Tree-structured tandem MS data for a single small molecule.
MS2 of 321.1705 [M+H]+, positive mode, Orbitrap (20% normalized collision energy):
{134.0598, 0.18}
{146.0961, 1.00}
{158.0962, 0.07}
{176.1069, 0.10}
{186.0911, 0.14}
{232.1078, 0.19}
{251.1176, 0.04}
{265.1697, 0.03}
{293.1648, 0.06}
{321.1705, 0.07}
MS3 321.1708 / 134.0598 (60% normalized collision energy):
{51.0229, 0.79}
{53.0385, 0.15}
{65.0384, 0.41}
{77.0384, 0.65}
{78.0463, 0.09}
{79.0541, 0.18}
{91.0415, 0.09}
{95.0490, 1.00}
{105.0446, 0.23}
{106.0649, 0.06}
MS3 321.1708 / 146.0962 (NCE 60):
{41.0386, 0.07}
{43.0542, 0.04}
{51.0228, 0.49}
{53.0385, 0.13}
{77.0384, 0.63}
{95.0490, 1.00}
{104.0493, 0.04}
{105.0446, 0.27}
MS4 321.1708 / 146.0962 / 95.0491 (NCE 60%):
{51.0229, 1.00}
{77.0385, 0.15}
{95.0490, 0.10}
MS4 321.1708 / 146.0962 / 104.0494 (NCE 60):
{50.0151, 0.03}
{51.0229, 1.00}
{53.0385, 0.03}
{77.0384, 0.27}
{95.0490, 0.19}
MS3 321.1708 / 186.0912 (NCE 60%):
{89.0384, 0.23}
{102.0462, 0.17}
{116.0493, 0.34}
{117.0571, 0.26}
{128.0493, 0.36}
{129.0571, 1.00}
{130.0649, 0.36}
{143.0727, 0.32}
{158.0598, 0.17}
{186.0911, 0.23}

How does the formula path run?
C19H21N4O+, minus C11H13N3 gives C8H8NO+
Question: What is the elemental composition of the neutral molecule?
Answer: C19H20N4O
Question: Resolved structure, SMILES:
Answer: CCCc1c(C(=O)N(C)c2ccccc2)nnn1-c1ccccc1
